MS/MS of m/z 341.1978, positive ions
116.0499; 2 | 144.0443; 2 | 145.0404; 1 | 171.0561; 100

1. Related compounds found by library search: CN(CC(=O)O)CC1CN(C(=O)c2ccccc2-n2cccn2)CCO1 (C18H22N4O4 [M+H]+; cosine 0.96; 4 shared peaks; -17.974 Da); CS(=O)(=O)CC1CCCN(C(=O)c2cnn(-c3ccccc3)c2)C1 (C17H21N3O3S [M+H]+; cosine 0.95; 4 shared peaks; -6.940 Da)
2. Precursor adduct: [M+H]+
3. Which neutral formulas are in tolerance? C13H30Cl2N6 (-1.1 ppm), C19H24N4O2 (+1.8 ppm), C19H32OS2 (+3.1 ppm), C14H24F4N4O (+5.6 ppm); 37 CHNOPSFCl formulas within 10 ppm
4. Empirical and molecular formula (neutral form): C19H24N4O2
5. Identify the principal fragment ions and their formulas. 171.0561 C10H7N2O+
6. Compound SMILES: CC(C)(C)C(=O)N1CCN(C(=O)c2ccccc2-n2cccn2)CC1
7. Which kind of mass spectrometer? Bruker timsTOF Pro 2
8. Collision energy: 40 eV
9. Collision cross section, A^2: 175.9
